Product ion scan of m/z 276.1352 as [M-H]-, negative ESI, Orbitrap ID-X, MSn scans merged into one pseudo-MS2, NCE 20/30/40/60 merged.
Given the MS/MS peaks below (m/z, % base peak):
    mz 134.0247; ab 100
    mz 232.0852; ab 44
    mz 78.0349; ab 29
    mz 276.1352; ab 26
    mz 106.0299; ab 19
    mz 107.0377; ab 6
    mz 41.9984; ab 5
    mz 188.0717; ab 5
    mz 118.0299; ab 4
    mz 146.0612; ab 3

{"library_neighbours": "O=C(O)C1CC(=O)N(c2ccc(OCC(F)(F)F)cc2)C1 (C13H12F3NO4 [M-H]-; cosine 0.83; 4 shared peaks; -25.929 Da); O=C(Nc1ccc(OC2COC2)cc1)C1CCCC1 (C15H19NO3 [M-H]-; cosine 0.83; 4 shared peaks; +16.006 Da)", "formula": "C14H19N3O3", "precursor_ion": "C14H18N3O3-", "fragments": "232.0852 C12H12N2O3-; 134.0247 C7H4NO2-; 107.0377 C6H5NO-; 106.0299 C6H4NO-; 78.0349 C5H4N-", "diagnostic_ions": "41.9984 = cyanate", "smiles": "NCCOc1ccc(NC(=O)C2CCC(=O)NC2)cc1"}
